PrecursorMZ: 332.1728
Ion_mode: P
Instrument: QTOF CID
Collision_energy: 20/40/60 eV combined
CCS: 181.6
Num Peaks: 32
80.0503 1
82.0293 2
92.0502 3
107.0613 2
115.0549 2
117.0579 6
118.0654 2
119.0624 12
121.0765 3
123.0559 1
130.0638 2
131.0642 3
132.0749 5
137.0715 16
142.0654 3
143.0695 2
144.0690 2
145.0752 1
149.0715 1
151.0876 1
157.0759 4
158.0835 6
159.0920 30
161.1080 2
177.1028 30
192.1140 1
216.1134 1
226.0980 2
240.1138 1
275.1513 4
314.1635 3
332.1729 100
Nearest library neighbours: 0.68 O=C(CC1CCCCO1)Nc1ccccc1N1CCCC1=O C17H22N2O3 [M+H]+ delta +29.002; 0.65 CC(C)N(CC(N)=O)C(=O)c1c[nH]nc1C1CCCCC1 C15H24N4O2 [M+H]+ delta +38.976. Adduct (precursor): [M+H]+. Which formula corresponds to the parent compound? C16H21N5O3. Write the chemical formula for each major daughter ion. 177.1028 C10H13N2O+; 159.0920 C10H11N2+; 158.0835 C10H10N2+; 137.0715 C7H9N2O+; 119.0624 C7H7N2+. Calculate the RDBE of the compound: 9. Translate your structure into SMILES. Cn1c(N2CCC(Nc3ccnc(CO)c3)C2)cc(=O)n(C)c1=O.
